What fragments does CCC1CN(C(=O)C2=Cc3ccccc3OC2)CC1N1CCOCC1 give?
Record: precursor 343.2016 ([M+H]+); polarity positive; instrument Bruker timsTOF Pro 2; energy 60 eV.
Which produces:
high: 115.0551 [C9H7+] 131.0501 [C9H7O+] | mid: 159.0448 [C10H7O2+] 103.0549 [C8H7+] 77.0393 [C6H5+] 89.0389 [C7H5+] | low: 105.0342 [C7H5O+]
